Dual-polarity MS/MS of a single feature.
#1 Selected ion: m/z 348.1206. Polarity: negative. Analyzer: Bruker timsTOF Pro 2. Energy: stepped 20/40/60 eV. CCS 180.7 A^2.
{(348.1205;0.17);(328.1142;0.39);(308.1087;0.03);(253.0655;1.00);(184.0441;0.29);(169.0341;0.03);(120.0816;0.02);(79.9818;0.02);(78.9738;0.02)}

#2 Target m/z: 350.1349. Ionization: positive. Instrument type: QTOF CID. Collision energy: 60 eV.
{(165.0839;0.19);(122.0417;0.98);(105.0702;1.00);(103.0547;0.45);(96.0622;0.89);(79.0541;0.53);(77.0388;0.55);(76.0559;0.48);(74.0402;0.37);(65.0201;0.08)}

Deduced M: 349.1279 from 348.1206 as [M-H]-; 349.1276 from 350.1349 as [M+H]+.
FORMULA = C14H21F2N3O3S
FRAGMENTS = from the [M-H]- precursor, 328.1142 C14H19FN3O3S-, 308.1087 C14H18N3O3S-, 253.0655 C11H13N2O3S-, 184.0441 C8H10NO2S-
NAME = 3-(2,2-difluoroethyl)-1-[2-(2,5-dimethylbenzenesulfonamido)ethyl]-3-methylurea
SMILES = C(CNC(=O)N(C)CC(F)F)NS(=O)(=O)c1cc(C)ccc1C
